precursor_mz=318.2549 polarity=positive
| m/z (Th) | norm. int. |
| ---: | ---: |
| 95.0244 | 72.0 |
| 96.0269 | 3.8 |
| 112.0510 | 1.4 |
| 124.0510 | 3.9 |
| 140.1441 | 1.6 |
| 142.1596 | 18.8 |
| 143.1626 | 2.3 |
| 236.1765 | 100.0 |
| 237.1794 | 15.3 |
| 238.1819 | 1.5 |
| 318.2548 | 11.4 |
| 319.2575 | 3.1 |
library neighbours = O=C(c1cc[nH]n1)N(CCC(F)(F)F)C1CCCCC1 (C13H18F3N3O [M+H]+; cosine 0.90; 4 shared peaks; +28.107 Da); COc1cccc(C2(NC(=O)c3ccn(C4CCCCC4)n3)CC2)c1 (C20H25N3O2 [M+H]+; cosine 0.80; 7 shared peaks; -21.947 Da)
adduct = [M+H]+
formula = C19H31N3O
groups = amide, pyrrolidine, pyrazole
smiles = CC(C)(C)CC1CCN(C(=O)c2ccn(C3CCCCC3)n2)C1
instrument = Bruker timsTOF Pro 2
collision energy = stepped 20/40/60 eV
ccs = 187.0
